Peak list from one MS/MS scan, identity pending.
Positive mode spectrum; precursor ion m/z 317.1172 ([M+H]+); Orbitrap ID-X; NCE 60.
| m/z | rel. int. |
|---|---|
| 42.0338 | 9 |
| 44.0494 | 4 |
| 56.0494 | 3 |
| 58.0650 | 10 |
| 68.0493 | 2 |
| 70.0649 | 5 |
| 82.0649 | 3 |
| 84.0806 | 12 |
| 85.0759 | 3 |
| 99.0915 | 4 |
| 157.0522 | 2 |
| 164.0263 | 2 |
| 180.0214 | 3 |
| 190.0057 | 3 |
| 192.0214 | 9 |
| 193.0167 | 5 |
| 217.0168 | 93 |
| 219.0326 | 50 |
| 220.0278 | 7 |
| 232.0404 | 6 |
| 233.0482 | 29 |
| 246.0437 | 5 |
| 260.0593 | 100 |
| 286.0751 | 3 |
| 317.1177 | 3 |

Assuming [M+H]+, what neutral mass results? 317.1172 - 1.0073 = 316.1099 Da.
31 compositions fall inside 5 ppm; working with C16H17ClN4O (+2.6 ppm; RDBE 10).
Product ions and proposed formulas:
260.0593 C13H11ClN3O+, loss of C3H7N
219.0326 C11H8ClN2O+, loss of C5H10N2
217.0168 C11H6ClN2O+, loss of C5H12N2
84.0806 C5H10N+, loss of C11H8ClN3O
58.0650 C3H8N+, loss of C13H10ClN3O
Rough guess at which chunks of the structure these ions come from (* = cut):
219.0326 *c1nc(C)nc2c1oc1ccc(Cl)cc12
217.0168 *c1nc(C)nc2c1oc1ccc(Cl)cc12
84.0806 *CCN(C)CC*
Verdict: H4 Receptor antagonist 1, formula C16H17ClN4O, SMILES Cc1nc(N2CCN(C)CC2)c2oc3ccc(Cl)cc3c2n1.
